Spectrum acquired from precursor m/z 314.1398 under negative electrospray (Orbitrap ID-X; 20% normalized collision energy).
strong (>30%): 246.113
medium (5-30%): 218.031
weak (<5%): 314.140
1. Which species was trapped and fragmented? [M-H]-
2. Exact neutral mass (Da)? 315.1471
3. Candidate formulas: C18H21NO4 (+0.1 ppm), C16H23F2NOS (+0.7 ppm), C8H19F2N7O4 (+1.3 ppm), C13H22ClN5O2 (+2.8 ppm), C11H18F5N5 (-3.7 ppm); 18 CHNOPSFCl formulas within 5 ppm
4. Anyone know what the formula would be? C18H21NO4
5. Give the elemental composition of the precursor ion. C18H20NO4-
6. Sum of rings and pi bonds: 9
7. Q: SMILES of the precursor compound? CCOc1ccc(C(=O)NCC(O)(c2ccco2)C2CC2)cc1
